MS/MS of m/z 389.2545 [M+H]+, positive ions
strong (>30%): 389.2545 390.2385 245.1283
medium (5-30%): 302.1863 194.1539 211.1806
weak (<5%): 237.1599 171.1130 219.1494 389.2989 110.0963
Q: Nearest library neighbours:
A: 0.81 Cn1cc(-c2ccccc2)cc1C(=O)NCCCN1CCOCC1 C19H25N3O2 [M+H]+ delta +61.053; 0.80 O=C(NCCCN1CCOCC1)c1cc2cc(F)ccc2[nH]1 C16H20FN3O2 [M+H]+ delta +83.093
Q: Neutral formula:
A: C21H32N4O3
Q: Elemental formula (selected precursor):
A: C21H33N4O3+
Q: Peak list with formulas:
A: 302.1863 C17H24N3O2+; 245.1283 C14H17N2O2+
Q: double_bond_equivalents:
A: 8
Q: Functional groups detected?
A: amide, tertiary amine, aniline nitrogen, benzene ring, piperidine, morpholine
Q: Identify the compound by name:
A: 4-ACETAMIDO-N-[3-(MORPHOLIN-4-YL)PROPYL]-2-(PIPERIDIN-1-YL)BENZAMIDE
Q: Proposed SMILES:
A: CC(=O)Nc1ccc(C(=O)NCCCN2CCOCC2)c(N2CCCCC2)c1
Q: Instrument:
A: Orbitrap ID-X
Q: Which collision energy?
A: 20% (normalized)
